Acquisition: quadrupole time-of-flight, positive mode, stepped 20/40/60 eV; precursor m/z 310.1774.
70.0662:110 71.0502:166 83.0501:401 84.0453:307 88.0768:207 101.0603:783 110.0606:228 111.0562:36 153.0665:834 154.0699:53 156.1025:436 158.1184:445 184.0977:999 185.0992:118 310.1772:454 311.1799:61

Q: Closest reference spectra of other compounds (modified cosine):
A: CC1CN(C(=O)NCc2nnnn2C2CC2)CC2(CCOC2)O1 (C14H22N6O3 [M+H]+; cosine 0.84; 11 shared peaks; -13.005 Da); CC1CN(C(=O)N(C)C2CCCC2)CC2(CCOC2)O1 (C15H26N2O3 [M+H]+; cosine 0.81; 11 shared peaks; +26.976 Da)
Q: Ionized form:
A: [M+H]+
Q: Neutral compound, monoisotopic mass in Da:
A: 309.1689
Q: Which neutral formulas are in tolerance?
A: C18H22F3N (-1.0 ppm), C13H20FN7O (-3.9 ppm), C15H23N3O4 (+4.1 ppm); 22 CHNOPSFCl formulas within 10 ppm
Q: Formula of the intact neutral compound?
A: C15H23N3O4
Q: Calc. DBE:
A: 6
Q: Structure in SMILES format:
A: CCc1noc(C)c1NC(=O)N1CC(C)OC2(CCOC2)C1
